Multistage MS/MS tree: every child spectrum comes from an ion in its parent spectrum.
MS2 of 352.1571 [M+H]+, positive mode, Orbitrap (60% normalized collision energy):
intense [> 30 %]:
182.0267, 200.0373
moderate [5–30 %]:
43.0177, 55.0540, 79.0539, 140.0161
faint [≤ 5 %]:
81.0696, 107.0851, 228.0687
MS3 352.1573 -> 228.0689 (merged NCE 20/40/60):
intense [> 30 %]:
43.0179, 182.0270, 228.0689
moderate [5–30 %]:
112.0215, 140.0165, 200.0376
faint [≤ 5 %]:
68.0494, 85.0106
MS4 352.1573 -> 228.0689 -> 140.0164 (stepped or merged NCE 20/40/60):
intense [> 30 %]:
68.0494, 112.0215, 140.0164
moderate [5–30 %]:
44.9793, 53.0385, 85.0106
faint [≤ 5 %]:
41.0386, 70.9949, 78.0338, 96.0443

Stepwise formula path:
C18H26NO4S+ -(C8H12O)-> C10H14NO3S+
State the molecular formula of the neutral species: C18H25NO4S
Proposed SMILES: CCOC(=O)c1c(NC(=O)CCC2CCCC2)sc(C(C)=O)c1C
